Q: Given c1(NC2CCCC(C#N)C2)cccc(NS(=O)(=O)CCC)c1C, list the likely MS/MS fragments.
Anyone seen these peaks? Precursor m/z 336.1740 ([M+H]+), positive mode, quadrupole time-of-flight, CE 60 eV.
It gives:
strong (>30%): 94.0657 [C6H8N+] 121.0764 [C7H9N2+] 122.0838 [C7H10N2+]
medium (5-30%): 77.0392 [C6H5+] 81.0706 [C6H9+] 104.0501 [C7H6N+] 105.0575 [C7H7N+] 106.0655 [C7H8N+]
